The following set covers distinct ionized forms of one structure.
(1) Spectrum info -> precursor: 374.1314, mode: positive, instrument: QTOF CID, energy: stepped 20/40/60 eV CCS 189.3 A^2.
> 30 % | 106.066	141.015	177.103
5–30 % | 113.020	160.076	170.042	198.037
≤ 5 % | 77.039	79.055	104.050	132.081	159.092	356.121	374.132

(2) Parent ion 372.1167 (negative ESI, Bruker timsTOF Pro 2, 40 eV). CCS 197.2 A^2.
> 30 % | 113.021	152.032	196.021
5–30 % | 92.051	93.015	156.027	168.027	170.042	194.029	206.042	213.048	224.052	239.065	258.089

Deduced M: 373.1241 from 374.1314 as [M+H]+, 373.1240 from 372.1167 as [M-H]-.
Provide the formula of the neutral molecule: C19H17F2N3O3
Annotate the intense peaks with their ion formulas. from the [M-H]- precursor, 196.021 C9H4F2NO2-, 156.027 C7H4F2NO-, 152.032 C8H4F2N-, 113.021 C6H3F2-, 92.051 C6H6N-
Any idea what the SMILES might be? O=C(CNC(=O)c1ccc(F)c(F)c1)NC1CCN(c2ccccc2)C1=O
